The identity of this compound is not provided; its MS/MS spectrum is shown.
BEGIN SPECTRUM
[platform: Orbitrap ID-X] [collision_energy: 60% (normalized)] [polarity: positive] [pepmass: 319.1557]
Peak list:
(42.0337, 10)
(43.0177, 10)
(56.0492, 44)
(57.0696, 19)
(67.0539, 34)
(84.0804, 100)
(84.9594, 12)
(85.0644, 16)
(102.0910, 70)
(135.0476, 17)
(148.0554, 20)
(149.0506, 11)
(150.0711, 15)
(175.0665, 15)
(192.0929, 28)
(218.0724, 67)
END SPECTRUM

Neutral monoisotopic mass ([M+H]+): 319.1557 - 1.0073 = 318.1484 Da
Candidates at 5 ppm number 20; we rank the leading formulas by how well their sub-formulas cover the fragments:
C9H16F2N10O +2.4 ppm, 98%
C16H19FN4O2 -2.5 ppm, 98%
C17H23N2O2P -4.1 ppm, 85%
C19H18N4O +1.1 ppm, 82%
C18H23ClN2O -4.6 ppm, 76%
Coverage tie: C16H19FN4O2 and C9H16F2N10O. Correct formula C16H19FN4O2, mass error -2.5 ppm, RDBE 9.
Can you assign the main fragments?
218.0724 C11H9FN3O+, loss of C5H11NO
102.0910 C5H12NO+, loss of C11H8FN3O
84.0804 C5H10N+, loss of C11H10FN3O2
67.0539 C5H7+, loss of C11H13FN4O2
56.0492 C3H6N+, loss of C13H14FN3O2
The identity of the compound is Cn1nc(NC(=O)N2CCCC2CO)cc1-c1ccc(F)cc1, formula C16H19FN4O2.
